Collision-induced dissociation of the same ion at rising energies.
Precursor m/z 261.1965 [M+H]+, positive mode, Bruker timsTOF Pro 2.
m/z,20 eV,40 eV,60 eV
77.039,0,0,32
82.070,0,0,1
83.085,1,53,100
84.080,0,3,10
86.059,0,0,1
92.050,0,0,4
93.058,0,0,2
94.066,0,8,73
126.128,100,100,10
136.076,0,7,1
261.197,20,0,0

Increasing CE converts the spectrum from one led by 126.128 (C8H16N+) to one led by 83.085 (C6H11+).
Major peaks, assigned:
126.128 C8H16N+; 94.066 C6H8N+; 84.080 C5H10N+; 83.085 C6H11+; 77.039 C6H5+
Which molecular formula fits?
C16H24N2O
What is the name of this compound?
3-[cyclohexyl(methyl)amino]-N-phenylpropanamide
SMILES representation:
CN(CCC(=O)Nc1ccccc1)C1CCCCC1
